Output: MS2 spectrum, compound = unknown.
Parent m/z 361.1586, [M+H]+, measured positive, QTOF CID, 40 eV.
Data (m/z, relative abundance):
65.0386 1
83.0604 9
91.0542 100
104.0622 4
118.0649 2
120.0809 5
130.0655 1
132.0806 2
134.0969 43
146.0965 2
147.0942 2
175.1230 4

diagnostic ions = 91.0542 = benzyl/tropylium
formula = C19H24N2O3S
rdbe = 9
name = 1-benzyl-4-(2-methoxy-5-methylbenzenesulfonyl)piperazine
smiles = COc1ccc(C)cc1S(=O)(=O)N1CCN(Cc2ccccc2)CC1
